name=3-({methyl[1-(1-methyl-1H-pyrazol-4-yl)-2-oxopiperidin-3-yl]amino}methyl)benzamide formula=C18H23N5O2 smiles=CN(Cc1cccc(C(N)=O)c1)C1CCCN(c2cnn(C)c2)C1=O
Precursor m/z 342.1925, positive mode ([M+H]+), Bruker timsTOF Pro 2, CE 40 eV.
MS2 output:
TALL: m/z 134.060 150.103
MEDIUM: m/z 91.055 106.066 119.049 217.135 268.145
CCS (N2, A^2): 187.1
